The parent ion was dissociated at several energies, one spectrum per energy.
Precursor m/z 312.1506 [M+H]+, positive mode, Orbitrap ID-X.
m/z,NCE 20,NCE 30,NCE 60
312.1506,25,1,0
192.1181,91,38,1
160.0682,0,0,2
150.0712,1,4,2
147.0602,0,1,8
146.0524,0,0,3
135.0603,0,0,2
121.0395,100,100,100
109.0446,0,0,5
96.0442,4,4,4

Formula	C18H18FN3O
Smiles	O=C(Nc1ccncc1)N1CCC(=Cc2ccccc2F)CC1
